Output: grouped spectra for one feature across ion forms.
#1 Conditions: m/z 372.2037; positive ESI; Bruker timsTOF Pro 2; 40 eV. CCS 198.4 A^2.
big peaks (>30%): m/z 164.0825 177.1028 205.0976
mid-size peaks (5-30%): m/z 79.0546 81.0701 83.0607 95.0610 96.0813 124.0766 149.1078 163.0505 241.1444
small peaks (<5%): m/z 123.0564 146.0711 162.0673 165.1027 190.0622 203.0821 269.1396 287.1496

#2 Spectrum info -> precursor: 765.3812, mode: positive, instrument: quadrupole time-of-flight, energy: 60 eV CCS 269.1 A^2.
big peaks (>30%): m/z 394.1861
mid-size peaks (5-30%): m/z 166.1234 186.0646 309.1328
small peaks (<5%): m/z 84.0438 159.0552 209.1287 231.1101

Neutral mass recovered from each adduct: 371.1964 from 372.2037 as [M+H]+; 371.1960 from 765.3812 as [2M+Na]+.
Top-ranked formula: C19H25N5O3
Identify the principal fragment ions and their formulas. from the [M+H]+ precursor, 205.0976 C11H13N2O2+, 177.1028 C10H13N2O+, 164.0825 C8H10N3O+, 95.0610 C5H7N2+, 81.0701 C6H9+
Annotation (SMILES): C=CCNC(=O)C1(NC(=O)c2cc(Cn3cc(C)cn3)on2)CCCCC1
